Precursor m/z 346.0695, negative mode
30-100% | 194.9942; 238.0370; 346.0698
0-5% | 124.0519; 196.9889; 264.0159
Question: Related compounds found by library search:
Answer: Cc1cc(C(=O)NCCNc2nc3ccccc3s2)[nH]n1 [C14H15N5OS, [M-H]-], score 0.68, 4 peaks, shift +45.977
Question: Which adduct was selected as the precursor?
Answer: [M-H]-
Question: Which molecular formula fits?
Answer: C13H13ClF3N5O
Question: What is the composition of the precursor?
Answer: C13H12ClF3N5O-
Question: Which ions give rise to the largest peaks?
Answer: 238.0370 C8H8ClF3N3-, 194.9942 C6H3ClF3N2-, 124.0519 C5H6N3O-
Question: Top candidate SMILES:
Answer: O=C(Cn1cccn1)NCCNc1ncc(C(F)(F)F)cc1Cl
Question: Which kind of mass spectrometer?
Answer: Bruker timsTOF Pro 2
Question: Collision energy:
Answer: 20 eV
Question: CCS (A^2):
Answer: 172.4
